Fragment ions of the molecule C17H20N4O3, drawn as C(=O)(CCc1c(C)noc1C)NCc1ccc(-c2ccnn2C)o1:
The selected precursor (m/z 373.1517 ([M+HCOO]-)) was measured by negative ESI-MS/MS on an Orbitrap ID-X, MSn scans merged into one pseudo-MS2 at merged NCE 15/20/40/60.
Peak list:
Major: 44.9976 / 327.1461. Moderate: 41.0031 / 41.9983 / 58.0297 / 81.0457 / 83.0501 / 94.0297 / 106.0661 / 124.0767 / 147.0563 / 167.0825 / 176.0828. Minor: 65.0032 / 105.0457 / 108.0454.
